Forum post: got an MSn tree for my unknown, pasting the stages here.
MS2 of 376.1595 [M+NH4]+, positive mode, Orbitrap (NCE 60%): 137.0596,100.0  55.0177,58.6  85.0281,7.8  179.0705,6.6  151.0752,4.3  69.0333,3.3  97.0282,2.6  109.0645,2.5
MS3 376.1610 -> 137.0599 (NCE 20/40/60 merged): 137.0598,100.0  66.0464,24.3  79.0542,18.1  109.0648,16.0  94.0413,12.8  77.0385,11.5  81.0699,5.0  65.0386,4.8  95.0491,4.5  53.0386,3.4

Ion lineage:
C16H26NO9+ -(C8H17NO7)-> C8H9O2+
What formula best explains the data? C16H22O9. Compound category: Organooxygen compounds / Carbohydrates and carbohydrate conjugates. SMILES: COc1ccc(CCC(=O)O)c(OC2OC(CO)C(O)C(O)C2O)c1. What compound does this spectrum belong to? 3-(2-Glucosyloxy-4-Methoxyphenyl)propanoic acid.
